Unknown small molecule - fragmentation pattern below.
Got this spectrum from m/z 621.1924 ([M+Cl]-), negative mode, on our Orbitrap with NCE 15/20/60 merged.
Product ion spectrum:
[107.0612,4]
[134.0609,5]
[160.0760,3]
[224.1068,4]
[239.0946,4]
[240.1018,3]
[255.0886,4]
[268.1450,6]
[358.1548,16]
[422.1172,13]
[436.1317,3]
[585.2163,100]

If [M+Cl]- is correct, the neutral compound is 621.1924 - 34.9694 = 586.2230 Da.
Mass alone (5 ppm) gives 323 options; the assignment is C32H34N4O5S, error -3.4 ppm, RDBE 18.
Annotated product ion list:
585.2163 C32H33N4O5S-, loss of hydrogen chloride (ClH)
422.1172 C22H20N3O4S-, loss of C10H14ClNO
268.1450 C16H18N3O-, loss of C16H16ClNO4S
134.0609 C8H8NO-, loss of C24H26ClN3O4S
107.0612 C6H7N2-, loss of C26H27ClN2O5S
Rough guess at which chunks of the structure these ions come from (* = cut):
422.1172 *Nc1cccc(NS(=O)(=O)c2cc(-c3cccc(C(=O)N(C)C)c3)ccc2OC)c1
268.1450 *Nc1cccc(NCCNC(=O)c2cccc(C)c2)c1
134.0609 *NC(=O)c1cccc(C)c1
107.0612 *Nc1cccc(N*)c1
This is Orexin 2 Receptor Agonist (C32H34N4O5S): COc1ccc(-c2cccc(C(=O)N(C)C)c2)cc1S(=O)(=O)Nc1cccc(NCCNC(=O)c2cccc(C)c2)c1
